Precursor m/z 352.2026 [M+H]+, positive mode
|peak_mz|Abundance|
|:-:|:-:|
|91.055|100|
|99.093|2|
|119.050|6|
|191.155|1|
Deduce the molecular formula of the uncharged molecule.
C21H25N3O2
Exercise: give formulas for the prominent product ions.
119.050 C8H7O+, 91.055 C7H7+
Diagnostic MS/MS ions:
91.055 = benzyl/tropylium
Contained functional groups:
tertiary amine; urea; benzene ring
Give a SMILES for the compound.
O=C(NC1COc2ccccc21)N1CCCN(Cc2ccccc2)CC1
Assigned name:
4-benzyl-N-(2,3-dihydro-1-benzofuran-3-yl)-1,4-diazepane-1-carboxamide
MS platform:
Bruker timsTOF Pro 2
Collision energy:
60 eV
Collision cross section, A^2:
182.8
